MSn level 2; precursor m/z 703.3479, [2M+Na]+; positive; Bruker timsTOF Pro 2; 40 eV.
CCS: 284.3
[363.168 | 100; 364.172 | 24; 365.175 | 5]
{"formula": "C20H24N2O3", "fragments": "363.168 C20H24N2NaO3+"}
